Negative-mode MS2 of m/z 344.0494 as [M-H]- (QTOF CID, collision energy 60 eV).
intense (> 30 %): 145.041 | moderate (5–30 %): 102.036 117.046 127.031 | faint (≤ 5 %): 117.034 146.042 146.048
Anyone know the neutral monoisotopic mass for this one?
345.0561
Looking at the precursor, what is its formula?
C16H8F2N3O4-
Identify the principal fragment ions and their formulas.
145.041 C8H5N2O-, 117.046 C7H5N2-
Looking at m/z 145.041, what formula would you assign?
C8H5N2O-
From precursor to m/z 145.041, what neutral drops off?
C8H3F2NO3
Formula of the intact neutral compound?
C16H9F2N3O4
Double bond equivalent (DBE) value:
13
Structural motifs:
amide; benzene ring
Output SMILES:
O=C(Nc1ccc2c(c1)OC(F)(F)O2)c1n[nH]c(=O)c2ccccc12
